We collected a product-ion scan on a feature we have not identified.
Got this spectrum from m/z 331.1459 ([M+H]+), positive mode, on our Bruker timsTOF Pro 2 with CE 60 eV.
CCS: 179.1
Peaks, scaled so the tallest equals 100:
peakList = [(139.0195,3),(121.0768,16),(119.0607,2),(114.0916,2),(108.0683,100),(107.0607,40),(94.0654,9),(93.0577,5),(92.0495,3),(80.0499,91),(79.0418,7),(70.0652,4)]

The [M+H]+ assignment implies a neutral mass of 331.1459 - 1.0073 = 330.1386 Da.
10 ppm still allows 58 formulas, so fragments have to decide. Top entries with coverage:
C15H20F2N2O4 -1.5 ppm, 100%
C18H19FN2O3 +2.0 ppm, 100%
C15H24Cl2N4 +2.5 ppm, 100%
C14H18N8S +3.4 ppm, 100%
C21H18N2O2 +5.4 ppm, 100%
Peak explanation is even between C18H19FN2O3 and C15H24Cl2N4. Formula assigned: C18H19FN2O3 (+2.0 ppm, RDBE 10).
Identify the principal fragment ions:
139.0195 C7H4FO2+, loss of C11H16N2O
108.0683 C6H8N2+, loss of C12H12FO3
107.0607 C6H7N2+, loss of C12H13FO3
94.0654 C6H8N+, loss of C12H12FNO3
93.0577 C6H7N+, loss of C12H13FNO3
80.0499 C5H6N+, loss of C13H14FNO3
79.0418 C5H5N+, loss of C13H15FNO3
70.0652 C4H8N+, loss of C14H12FNO3
Fragment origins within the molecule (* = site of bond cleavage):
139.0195 *C(=O)c1c(O)cccc1F
108.0683 *N(*)Cc1ccncc1
107.0607 *N(*)Cc1ccncc1
94.0654 *Cc1ccncc1
Identification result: 2-fluoro-6-hydroxy-N-[(oxolan-2-yl)methyl]-N-[(pyridin-4-yl)methyl]benzamide (C18H19FN2O3) with SMILES C1CCOC1CN(Cc1ccncc1)C(=O)c1c(O)cccc1F.
